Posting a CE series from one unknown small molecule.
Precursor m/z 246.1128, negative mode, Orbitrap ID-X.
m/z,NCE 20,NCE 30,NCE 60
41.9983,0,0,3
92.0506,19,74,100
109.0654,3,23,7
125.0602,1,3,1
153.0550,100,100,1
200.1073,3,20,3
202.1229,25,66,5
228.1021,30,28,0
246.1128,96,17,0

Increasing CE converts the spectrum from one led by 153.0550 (C8H9O3-) to one led by 92.0506 (C6H6N-).
ADDUCT: [M-H]-
FRAGMENTS: 228.1021 C14H14NO2-; 202.1229 C13H16NO-; 200.1073 C13H14NO-; 153.0550 C8H9O3-; 109.0654 C7H9O-; 92.0506 C6H6N-
FORMULA: C14H17NO3
SMILES: O=C(O)C1CCCCC1C(=O)Nc1ccccc1
NAME: 2-(phenylcarbamoyl)cyclohexane-1-carboxylic Acid
